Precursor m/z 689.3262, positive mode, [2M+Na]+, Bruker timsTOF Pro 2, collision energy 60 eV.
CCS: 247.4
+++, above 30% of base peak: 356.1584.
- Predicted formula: C17H23N3O4
- Main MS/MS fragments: 356.1584 C17H23N3NaO4+
